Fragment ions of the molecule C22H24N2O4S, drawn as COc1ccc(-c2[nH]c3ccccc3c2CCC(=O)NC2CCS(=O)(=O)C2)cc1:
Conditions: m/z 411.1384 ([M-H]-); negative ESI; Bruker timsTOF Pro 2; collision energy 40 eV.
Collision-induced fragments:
strong (>30%): 117.002 [C4H5O2S-] 293.130 [C18H17N2O2-]
medium (5-30%): 63.964 [O2S-] 69.035 [C4H5O-] 78.987 [CH3O2S-] 220.077 [C15H10NO-] 278.105
weak (<5%): 234.091 [C16H12NO-]
